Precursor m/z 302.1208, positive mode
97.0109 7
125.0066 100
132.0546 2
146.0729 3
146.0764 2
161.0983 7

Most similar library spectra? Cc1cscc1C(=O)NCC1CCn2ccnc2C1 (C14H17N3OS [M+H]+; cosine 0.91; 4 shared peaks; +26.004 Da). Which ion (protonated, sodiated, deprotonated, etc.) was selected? [M+H]+. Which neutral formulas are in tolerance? C9H15N7O5 (+0.2 ppm), C17H19NO2S (-0.4 ppm), C9H21ClFN5OS (-1.4 ppm), C12H17ClFN5O (+9.8 ppm); 37 CHNOPSFCl formulas within 10 ppm. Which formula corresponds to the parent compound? C17H19NO2S. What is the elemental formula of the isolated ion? C17H20NO2S+. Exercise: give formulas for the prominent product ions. 125.0066 C6H5OS+, 97.0109 C5H5S+. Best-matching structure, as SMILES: COc1ccc(C(NC(=O)c2ccc(C)s2)C2CC2)cc1. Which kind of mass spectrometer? Bruker timsTOF Pro 2. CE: 40 eV. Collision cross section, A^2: 172.8.
